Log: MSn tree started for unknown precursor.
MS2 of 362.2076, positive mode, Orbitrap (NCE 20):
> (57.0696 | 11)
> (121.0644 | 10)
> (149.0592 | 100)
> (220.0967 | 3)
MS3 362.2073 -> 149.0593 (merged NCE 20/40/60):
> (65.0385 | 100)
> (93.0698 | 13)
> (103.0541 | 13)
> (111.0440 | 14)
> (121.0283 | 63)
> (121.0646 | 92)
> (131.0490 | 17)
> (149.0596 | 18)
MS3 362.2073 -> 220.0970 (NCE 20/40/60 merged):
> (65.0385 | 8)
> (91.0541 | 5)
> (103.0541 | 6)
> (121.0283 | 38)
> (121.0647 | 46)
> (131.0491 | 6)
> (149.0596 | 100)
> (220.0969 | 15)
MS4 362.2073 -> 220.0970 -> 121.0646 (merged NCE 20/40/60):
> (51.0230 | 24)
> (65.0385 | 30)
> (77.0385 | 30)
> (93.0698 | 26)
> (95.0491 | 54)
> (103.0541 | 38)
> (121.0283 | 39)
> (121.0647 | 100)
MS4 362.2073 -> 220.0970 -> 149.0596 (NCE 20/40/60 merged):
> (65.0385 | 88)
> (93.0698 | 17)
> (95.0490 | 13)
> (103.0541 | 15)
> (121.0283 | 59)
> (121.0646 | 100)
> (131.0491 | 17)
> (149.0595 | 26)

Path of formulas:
C19H28N3O4+ -(C10H19N3O2)-> C9H9O2+
Which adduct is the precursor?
[M+H]+
What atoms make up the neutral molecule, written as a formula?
C19H27N3O4
SMILES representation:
CCOc1ccccc1C(=O)N(C)Cc1nc(C(C)OCC(C)C)no1
